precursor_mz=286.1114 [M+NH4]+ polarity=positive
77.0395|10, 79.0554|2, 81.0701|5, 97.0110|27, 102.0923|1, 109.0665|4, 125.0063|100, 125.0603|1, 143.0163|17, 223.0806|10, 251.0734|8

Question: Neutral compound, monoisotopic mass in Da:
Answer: 268.0769
Question: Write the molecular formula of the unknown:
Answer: C13H16O4S
Question: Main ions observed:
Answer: 143.0163 C6H7O2S+, 125.0063 C6H5OS+, 97.0110 C5H5S+
Question: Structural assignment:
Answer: C(=O)(O)C1(S(=O)(=O)c2ccccc2)CCCCC1
Question: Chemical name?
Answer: 1-(benzenesulfonyl)cyclohexane-1-carboxylic acid
Question: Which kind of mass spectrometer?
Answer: Bruker timsTOF Pro 2
Question: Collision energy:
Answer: 20/40/60 eV combined
Question: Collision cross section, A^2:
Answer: 164.9
